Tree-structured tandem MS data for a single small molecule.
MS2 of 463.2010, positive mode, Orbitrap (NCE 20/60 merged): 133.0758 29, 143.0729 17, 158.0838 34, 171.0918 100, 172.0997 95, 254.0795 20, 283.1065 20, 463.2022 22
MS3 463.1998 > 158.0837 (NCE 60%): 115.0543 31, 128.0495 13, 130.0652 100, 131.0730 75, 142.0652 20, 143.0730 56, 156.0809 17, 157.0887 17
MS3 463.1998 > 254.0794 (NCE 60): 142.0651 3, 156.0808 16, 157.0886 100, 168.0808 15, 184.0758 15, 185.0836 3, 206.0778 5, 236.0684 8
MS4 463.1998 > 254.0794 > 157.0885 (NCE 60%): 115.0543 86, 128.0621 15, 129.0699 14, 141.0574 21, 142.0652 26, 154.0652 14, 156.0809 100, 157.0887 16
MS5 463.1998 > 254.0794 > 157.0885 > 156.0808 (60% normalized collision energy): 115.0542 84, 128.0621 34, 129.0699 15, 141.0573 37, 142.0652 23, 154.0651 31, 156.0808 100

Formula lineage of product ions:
C25H27F4N2O2+ -(C15H17F4O2)-> C10H10N2+
{"adduct": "[M+H]+", "formula": "C25H26F4N2O2", "name": "Mapracorat", "smiles": "Cc1ccc2c(NCC(O)(CC(C)(C)c3cc(F)cc4c3OCC4)C(F)(F)F)cccc2n1"}
